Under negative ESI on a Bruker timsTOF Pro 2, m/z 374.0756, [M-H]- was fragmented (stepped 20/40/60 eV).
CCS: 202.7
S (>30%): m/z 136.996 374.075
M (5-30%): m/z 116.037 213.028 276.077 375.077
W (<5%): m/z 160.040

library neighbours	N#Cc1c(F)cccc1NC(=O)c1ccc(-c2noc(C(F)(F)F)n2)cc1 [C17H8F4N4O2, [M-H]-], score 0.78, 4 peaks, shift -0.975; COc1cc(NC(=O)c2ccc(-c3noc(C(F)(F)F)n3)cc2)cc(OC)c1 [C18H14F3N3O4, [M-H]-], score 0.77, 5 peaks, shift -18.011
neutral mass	375.0831
formula	C18H12F3N3O3
fragments	276.077 C16H10N3O2-; 213.028 C9H4F3N2O-; 160.040 C9H6NO2-; 136.996 C3F3N2O-
groups	amide, benzene ring, trifluoromethyl
smiles	O=C(Nc1ccc2c(c1)CCO2)c1ccc(-c2noc(C(F)(F)F)n2)cc1
